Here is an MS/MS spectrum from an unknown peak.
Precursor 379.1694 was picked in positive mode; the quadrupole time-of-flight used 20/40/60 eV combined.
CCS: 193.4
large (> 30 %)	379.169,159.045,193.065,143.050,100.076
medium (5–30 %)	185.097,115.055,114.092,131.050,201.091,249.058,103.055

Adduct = [M+H]+
Precursor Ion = C19H27N2O4S+
Formula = C19H26N2O4S
Rdbe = 8
Smiles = CCCOc1ccc(S(=O)(=O)NCCN2CCOCC2)c2ccccc12
